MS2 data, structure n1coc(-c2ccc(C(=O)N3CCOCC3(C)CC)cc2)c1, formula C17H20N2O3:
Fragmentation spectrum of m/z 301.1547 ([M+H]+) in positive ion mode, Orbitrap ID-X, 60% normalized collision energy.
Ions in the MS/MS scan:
172.039 = 100 (C10H6NO2+);
89.038 = 62 (C7H5+);
116.049 = 29 (C8H6N+);
162.055 = 14 (C9H8NO2+);
134.060 = 5 (C8H8NO+);
117.033 = 4 (C8H5O+);
135.044 = 3;
171.055 = 3 (C10H7N2O+);
69.070 = 3 (C5H9+);
144.044 = 3 (C9H6NO+);
215.082 = 2 (C12H11N2O2+)
